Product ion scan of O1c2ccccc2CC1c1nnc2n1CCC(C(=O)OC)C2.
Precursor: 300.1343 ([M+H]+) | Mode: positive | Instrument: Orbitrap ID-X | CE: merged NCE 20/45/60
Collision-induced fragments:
MZ 300.134 INT 100 [C16H18N3O3+]; MZ 122.071 INT 20 [C6H8N3+]; MZ 91.054 INT 14 [C7H7+]; MZ 240.113 INT 9 [C14H14N3O+]; MZ 95.060 INT 6; MZ 182.092 INT 6 [C8H12N3O2+]
MZ 146.060 INT 4; MZ 96.044 INT 3; MZ 119.049 INT 3 [C8H7O+]; MZ 68.049 INT 3; MZ 59.049 INT 3 [C3H7O+]
